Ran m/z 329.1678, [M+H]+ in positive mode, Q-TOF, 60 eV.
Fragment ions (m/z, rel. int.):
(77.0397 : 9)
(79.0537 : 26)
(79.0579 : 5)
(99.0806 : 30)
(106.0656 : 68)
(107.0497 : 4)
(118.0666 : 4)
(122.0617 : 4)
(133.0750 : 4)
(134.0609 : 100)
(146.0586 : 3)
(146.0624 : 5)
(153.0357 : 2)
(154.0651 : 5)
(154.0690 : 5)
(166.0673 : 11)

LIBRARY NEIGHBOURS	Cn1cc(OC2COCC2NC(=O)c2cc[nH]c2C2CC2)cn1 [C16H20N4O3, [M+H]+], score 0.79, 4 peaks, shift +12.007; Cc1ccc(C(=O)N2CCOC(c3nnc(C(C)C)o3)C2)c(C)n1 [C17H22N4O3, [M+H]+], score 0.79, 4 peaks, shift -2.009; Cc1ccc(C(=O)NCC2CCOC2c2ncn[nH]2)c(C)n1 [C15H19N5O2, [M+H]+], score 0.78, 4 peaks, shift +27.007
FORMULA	C16H22F2N2O3
FRAGMENTS	106.0656 C7H8N+; 99.0806 C6H11O+; 79.0537 C6H7+
SMILES	c1(OC(F)F)cccc(C)c1NC(=O)CNC(=O)CC(C)(C)C
